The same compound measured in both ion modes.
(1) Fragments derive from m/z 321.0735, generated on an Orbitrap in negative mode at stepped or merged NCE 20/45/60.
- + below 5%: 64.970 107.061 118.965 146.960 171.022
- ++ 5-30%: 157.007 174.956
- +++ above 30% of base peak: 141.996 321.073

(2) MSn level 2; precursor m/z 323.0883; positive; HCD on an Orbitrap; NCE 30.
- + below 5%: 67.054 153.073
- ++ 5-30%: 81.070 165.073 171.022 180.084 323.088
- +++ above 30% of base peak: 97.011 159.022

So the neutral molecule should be 322.0808 from 321.0735 as [M-H]-, 322.0810 from 323.0883 as [M+H]+.
formula	C15H18N2O2S2
fragments	from the [M+H]+ precursor, 171.022 C6H7N2O2S+, 165.073 C10H13S+, 159.022 C5H7N2O2S+, 97.011 C5H5S+, 81.070 C6H9+
smiles	O=S(=O)(NCC1(c2ccsc2)CCCC1)c1cccnc1
